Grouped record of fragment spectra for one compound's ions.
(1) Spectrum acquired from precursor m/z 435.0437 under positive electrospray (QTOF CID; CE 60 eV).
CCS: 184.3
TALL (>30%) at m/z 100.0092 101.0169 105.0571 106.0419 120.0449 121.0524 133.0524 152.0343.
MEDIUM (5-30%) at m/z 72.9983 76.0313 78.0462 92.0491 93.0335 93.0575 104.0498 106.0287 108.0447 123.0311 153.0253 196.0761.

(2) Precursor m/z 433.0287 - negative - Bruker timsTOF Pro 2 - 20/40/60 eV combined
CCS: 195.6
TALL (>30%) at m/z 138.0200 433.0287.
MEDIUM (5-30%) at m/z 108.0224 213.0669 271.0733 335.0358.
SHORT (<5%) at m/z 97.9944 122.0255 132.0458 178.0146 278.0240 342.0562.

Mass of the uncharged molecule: 434.0364 from 435.0437 as [M+H]+; 434.0360 from 433.0287 as [M-H]-.
Formula	C17H14N4O6S2
Fragments	from the [M-H]- precursor, 335.0358 C14H11N2O6S-, 271.0733 C14H11N2O4-, 138.0200 C6H4NO3-, 132.0458 C8H6NO-
Smiles	O=C(COc1ccc([N+](=O)[O-])cc1)Nc1ccc(S(=O)(=O)Nc2nccs2)cc1
